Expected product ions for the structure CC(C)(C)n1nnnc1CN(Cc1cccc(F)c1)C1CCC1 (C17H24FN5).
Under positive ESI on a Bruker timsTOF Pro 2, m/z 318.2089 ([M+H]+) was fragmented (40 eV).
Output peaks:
109.046,1000 C7H6F+
138.072,147 C8H9FN+
163.093,34 C11H12F+
180.119,49 C11H15FN+
192.119,413 C12H15FN+
CCS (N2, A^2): 174.6
